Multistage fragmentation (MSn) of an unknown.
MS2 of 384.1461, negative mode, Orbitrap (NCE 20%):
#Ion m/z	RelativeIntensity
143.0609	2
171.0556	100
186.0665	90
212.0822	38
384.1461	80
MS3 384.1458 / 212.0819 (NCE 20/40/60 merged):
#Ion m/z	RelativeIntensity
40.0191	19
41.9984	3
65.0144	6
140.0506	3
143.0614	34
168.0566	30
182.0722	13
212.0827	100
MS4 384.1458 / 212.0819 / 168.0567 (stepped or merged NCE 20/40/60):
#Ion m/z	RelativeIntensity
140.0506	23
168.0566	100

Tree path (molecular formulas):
C22H18N5O2-, minus C10H8N2O gives C12H10N3O-, minus C2H4O gives C10H6N3-
Q: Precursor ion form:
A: [M-H]-
Q: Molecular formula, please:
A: C22H19N5O2
Q: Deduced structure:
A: O=C(NCCn1nc(-c2ccccc2)ccc1=O)c1cc(-c2ccccc2)n[nH]1
